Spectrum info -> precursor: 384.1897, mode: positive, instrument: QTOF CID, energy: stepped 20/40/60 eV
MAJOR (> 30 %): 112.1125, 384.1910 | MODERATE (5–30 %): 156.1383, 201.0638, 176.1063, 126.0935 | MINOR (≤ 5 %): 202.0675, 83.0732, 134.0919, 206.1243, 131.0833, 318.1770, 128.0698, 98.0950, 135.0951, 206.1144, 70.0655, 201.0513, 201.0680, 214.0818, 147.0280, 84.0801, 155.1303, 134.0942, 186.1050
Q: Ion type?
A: [M+Na]+
Q: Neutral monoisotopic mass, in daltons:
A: 361.2002
Q: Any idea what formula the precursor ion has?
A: C19H27N3NaO4+
Q: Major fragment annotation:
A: 201.0638 C9H10N2NaO2+, 156.1383 C9H18NO+, 126.0935 C7H12NO+, 112.1125 C7H14N+, 83.0732 C5H9N+
Q: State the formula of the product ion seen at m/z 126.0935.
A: C7H12NO+
Q: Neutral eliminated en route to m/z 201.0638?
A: C10H17NO2
Q: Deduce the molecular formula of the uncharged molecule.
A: C19H27N3O4
Q: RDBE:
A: 8
Q: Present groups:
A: alcohol, methoxy, tertiary amine, benzene ring
Q: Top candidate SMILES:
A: COc1ccc(-c2noc(CN3CCCCCC3CCO)n2)c(OC)c1
